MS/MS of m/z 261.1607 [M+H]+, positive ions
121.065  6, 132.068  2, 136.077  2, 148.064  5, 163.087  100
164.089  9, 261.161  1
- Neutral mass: 260.1525
- Formula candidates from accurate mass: C13H25O3P (-2.7 ppm), C15H20N2O2 (+3.6 ppm), C8H17FN8O (+9.6 ppm); 9 CHNOPSFCl formulas within 10 ppm
- State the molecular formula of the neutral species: C15H20N2O2
- Annotated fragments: 163.087 C9H11N2O+; 148.064 C8H8N2O+; 121.065 C8H9O+
- Which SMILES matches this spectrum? CCC(C)Cc1nc(Cc2cccc(OC)c2)no1
- Any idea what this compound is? 3-[(3-methoxyphenyl)methyl]-5-(2-methylbutyl)-1,2,4-oxadiazole
- Which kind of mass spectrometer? Bruker timsTOF Pro 2
- CE: 20 eV
